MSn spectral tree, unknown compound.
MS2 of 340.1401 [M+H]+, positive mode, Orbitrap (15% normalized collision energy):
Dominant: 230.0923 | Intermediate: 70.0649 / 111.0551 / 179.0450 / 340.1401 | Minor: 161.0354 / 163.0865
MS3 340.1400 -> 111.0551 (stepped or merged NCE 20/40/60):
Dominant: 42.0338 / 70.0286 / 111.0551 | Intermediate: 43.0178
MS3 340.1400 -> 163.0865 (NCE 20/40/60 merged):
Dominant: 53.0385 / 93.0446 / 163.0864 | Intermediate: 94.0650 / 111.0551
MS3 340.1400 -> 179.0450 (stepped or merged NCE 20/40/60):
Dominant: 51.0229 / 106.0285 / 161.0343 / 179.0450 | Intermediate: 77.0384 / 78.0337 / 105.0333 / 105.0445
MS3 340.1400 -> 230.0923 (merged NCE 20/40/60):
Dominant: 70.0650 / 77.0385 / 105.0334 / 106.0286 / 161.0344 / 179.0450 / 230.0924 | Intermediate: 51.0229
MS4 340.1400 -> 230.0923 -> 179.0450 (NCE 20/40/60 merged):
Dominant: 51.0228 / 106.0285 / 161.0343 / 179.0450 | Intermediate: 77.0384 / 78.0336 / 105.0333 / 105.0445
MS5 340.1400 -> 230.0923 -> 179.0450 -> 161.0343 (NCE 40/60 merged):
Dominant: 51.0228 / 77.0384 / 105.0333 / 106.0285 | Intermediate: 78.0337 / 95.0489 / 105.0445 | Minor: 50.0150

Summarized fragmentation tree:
C17H18N5O3+ -(C12H11N3O2)-> C5H7N2O+
C17H18N5O3+ -(C8H7N3O2)-> C9H11N2O+
C17H18N5O3+ -(C5H6N2O)-> C12H12N3O2+
Question: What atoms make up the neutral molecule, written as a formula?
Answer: C17H17N5O3
Question: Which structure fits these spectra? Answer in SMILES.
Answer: C1(Oc2ccnc(C)n2)CCN(C(=O)c2cc(-c3ccco3)[nH]n2)C1
